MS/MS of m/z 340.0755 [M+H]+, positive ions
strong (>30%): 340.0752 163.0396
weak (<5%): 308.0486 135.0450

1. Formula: C17H13N3O3S
2. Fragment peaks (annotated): 308.0486 C16H10N3O2S+; 163.0396 C9H7O3+
3. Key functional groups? ester, amide, methoxy, benzene ring
4. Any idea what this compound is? methyl 3-[(5-phenyl-1,3,4-thiadiazol-2-yl)carbamoyl]benzoate
5. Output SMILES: COC(=O)c1cccc(C(=O)Nc2nnc(-c3ccccc3)s2)c1
6. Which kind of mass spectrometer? Bruker timsTOF Pro 2
7. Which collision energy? 20 eV
8. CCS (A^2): 183.2
